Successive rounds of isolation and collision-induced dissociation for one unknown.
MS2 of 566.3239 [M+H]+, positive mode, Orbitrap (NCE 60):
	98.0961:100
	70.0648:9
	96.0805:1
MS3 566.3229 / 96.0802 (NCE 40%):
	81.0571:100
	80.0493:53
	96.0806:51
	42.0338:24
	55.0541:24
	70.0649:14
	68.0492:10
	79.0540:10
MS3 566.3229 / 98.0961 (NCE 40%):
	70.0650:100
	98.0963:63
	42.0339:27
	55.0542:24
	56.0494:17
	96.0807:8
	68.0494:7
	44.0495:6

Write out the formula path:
C33H40N7O2+, minus C27H30N6O2 gives C6H10N+
C33H40N7O2+, minus C27H28N6O2 gives C6H12N+
{"formula": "C33H39N7O2", "smiles": "C=CC(=O)N1CCN(c2nc(OCC3CCCN3C)nc3c2CCN(c2cccc4cccc(C)c24)C3)CC1CC#N"}
